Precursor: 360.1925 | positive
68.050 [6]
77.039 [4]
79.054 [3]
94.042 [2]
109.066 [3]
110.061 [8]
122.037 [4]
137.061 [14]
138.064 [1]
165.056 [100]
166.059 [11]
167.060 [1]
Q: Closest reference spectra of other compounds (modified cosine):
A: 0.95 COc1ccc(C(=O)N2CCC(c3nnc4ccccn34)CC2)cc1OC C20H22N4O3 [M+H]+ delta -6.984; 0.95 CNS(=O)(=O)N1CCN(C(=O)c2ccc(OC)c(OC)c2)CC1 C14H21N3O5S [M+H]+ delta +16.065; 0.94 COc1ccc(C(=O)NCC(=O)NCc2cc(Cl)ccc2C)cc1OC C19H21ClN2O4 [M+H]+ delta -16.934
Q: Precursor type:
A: [M+H]+
Q: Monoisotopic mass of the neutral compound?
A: 359.1845
Q: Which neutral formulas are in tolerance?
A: C12H22F5N7 (-1.3 ppm), C19H25N3O4 (+2.0 ppm), C15H32F2NO2PS (-2.0 ppm), C22H24F3N (-2.4 ppm), C17H24F3N3O2 (+8.8 ppm); 48 CHNOPSFCl formulas within 10 ppm
Q: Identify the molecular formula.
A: C19H25N3O4
Q: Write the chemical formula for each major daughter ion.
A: 165.056 C9H9O3+; 137.061 C8H9O2+; 110.061 C6H8NO+
Q: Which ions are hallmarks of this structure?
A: 77.039 = phenyl
Q: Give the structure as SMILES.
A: COc1ccc(C(=O)N2CCN(Cc3c(C)noc3C)CC2)cc1OC
Q: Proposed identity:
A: 1-(3,4-dimethoxybenzoyl)-4-[(3,5-dimethyl-1,2-oxazol-4-yl)methyl]piperazine
Q: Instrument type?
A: Bruker timsTOF Pro 2
Q: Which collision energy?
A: 40 eV
Q: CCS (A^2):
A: 193.6
